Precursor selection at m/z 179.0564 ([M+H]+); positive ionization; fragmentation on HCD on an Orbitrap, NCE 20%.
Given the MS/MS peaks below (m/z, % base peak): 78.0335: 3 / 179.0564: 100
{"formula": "C7H6N4O2", "precursor_ion": "C7H7N4O2+", "rdbe": "7", "smiles": "c12nnn(C)c1nccc2C(=O)O"}
